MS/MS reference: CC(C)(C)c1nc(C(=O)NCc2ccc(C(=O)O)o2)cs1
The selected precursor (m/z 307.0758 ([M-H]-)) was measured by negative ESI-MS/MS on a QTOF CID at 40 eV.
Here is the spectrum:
120.049:30 124.025:63[C6H6NS-] 124.037:16[C7H8S-] 133.038:100 140.055:16[C7H10NS-] 151.011:13[C7H5NOS-] 178.020:11 180.012:10 183.059:11[C8H11N2OS-] 223.053:58 224.068:4
